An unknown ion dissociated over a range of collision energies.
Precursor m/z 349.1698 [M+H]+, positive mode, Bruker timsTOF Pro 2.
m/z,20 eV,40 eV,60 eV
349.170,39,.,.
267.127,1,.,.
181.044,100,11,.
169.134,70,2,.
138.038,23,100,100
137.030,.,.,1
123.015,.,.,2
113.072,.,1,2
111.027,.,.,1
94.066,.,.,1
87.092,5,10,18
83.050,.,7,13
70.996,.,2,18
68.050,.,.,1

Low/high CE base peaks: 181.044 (C8H9N2OS+) / 138.038 (C7H8NS+).
Key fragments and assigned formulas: 181.044 C8H9N2OS+, 169.134 C9H17N2O+, 138.038 C7H8NS+, 87.092 C4H11N2+, 83.050 C5H7O+
Give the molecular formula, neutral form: C17H24N4O2S
Structure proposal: CC1CC1C(=O)N1CCN(C(=O)NCc2csc(C3CC3)n2)CC1
Give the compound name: N-[(2-cyclopropyl-1,3-thiazol-4-yl)methyl]-4-(2-methylcyclopropanecarbonyl)piperazine-1-carboxamide
